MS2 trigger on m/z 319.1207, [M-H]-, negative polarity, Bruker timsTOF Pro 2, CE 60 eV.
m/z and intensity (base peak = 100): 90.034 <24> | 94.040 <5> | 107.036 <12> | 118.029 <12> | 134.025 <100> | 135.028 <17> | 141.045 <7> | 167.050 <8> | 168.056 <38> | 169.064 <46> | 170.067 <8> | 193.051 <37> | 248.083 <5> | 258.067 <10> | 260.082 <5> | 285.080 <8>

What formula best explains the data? C18H16N4O2. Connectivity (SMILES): c1ccc(NC(=O)c2cccc(Nc3cnccn3)c2)c(OC)c1.
